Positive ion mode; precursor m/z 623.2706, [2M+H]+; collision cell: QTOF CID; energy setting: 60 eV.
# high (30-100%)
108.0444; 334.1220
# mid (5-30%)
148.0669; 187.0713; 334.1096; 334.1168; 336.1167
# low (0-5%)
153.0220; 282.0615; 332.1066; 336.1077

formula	C14H21N3O3S
precursor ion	C28H43N6O6S2+
fragments	108.0444 C6H6NO+
smiles	Cc1[nH]ccc1C(=O)NC1CCN(S(=O)(=O)C2CC2)CC1
name	N-[1-(cyclopropanesulfonyl)piperidin-4-yl]-2-methyl-1H-pyrrole-3-carboxamide
